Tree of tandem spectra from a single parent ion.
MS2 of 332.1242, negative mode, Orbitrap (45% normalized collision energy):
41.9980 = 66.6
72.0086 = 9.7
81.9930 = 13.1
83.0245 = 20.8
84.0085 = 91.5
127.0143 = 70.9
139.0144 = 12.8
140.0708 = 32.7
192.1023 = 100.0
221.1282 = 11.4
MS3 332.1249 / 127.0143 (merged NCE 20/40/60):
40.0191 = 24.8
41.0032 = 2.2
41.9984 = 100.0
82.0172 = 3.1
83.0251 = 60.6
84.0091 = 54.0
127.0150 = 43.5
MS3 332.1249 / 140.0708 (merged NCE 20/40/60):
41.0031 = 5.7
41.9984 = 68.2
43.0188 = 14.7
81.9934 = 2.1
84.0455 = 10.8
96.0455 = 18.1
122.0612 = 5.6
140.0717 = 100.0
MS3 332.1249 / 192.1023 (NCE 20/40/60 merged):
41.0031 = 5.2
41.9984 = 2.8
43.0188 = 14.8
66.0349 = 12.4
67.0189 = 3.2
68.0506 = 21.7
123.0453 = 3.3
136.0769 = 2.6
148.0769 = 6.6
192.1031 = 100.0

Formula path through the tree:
C16H18N3O5-, minus C12H15NO2 gives C4H3N2O3-
C16H18N3O5-, minus C9H8N2O3 gives C7H10NO2-
C16H18N3O5-, minus C5H4N2O3 gives C11H14NO2-
Which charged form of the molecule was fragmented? [M-H]-
From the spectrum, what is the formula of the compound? C16H19N3O5
2D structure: O=C(NC1C2CN(C(=O)c3coc(=O)[nH]3)CC21)C1CC2CCC1O2
